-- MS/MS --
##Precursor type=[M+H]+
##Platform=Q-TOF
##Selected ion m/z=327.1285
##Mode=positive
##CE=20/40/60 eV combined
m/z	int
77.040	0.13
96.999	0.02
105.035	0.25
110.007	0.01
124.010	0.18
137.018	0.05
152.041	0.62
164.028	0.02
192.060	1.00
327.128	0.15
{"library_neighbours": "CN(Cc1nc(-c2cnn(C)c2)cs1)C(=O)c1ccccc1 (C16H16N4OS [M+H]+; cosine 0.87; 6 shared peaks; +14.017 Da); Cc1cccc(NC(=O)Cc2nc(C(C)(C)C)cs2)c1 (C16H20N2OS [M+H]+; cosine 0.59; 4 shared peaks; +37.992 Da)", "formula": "C17H18N4OS", "fragments": "192.060 C9H10N3S+, 137.018 C6H5N2S+, 124.010 C5H4N2S+, 105.035 C7H5O+, 77.040 C6H5+", "smiles": "c1c(-c2csc(CN(C)C(=O)c3ccccc3)n2)cnn1CC"}
